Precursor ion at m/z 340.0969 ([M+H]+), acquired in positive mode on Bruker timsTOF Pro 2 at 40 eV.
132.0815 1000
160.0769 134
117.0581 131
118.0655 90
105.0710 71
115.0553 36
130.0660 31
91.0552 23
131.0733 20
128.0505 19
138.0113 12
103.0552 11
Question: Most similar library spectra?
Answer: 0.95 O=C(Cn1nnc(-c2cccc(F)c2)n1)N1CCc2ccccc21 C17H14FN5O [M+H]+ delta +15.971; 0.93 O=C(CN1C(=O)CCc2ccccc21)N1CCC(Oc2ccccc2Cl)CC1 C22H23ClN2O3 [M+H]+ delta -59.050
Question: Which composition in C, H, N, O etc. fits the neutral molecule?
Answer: C17H14ClN5O
Question: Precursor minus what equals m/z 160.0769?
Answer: C7H5ClN4
Question: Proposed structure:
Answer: O=C(Cn1nnc(-c2ccccc2Cl)n1)N1CCc2ccccc21
